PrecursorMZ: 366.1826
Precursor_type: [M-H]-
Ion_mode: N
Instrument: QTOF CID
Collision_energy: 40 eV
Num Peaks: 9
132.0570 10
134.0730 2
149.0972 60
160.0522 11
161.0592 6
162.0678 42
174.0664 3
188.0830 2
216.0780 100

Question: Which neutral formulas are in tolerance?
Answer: C21H25N3O3 (+0.8 ppm), C14H22FN9O2 (+5.0 ppm), C15H30ClN3O5 (+6.7 ppm); 47 CHNOPSFCl formulas within 10 ppm
Question: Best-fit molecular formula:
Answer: C21H25N3O3
Question: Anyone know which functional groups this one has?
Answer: amide; lactam; benzene ring; pyridine
Question: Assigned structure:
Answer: Cc1ccc(C(C)C)c(OC(C)C(=O)N2CC(=O)Nc3c(C)ccnc32)c1
